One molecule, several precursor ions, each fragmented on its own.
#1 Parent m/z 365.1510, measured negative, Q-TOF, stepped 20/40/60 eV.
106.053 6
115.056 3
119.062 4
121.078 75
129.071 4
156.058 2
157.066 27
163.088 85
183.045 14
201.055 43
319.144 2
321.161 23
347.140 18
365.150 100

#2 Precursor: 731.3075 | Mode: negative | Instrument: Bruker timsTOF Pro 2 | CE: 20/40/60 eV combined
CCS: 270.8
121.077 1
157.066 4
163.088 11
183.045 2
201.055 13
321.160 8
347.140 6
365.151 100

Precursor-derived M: 366.1583 from 365.1510 as [M-H]-, 366.1574 from 731.3075 as [2M-H]-.
Question: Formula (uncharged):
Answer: C21H22N2O4
Question: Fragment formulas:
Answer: from the [M-H]- precursor, 321.161 C20H21N2O2-; 201.055 C12H9O3-; 163.088 C9H11N2O-; 157.066 C11H9O-; 121.078 C7H9N2-
Question: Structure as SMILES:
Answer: CC(=O)N(C)c1cccc(NC(=O)CC2(C(=O)O)Cc3ccccc3C2)c1
